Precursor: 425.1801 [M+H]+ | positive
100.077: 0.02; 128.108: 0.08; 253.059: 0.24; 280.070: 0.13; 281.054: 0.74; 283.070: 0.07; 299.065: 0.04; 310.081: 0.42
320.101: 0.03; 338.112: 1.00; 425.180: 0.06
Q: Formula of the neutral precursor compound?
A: C20H23F3N4O3
Q: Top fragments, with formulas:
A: 338.112 C16H15F3N3O2+, 310.081 C14H11F3N3O2+, 281.054 C13H8F3N2O2+
Q: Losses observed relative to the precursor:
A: C4H9NO (morpholine) to 338.112
Q: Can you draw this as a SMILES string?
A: Cc1cc(=O)c(C(=O)NCCCN2CCOCC2)nn1-c1ccccc1C(F)(F)F
Q: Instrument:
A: Bruker timsTOF Pro 2
Q: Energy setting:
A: 40 eV
Q: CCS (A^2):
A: 191.2
